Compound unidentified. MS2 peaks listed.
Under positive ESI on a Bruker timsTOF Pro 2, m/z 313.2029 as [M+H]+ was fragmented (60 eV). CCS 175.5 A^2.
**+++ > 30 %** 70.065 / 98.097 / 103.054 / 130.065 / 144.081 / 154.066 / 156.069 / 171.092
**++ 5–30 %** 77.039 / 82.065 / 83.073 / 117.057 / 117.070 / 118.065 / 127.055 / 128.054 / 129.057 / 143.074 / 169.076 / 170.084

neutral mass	312.1950
fragments	171.092 C11H11N2+, 156.069 C10H8N2+, 154.066 C11H8N+, 144.081 C10H10N+, 130.065 C9H8N+, 129.057 C9H7N+, 98.097 C6H12N+, 70.065 C4H8N+
formula	C18H24N4O
rdbe	9
groups	amide, secondary amine, benzene ring, piperidine, pyrazole
smiles	c1ccc(-n2ccc(C)n2)c(CNC(=O)C2(C)CCCNC2)c1
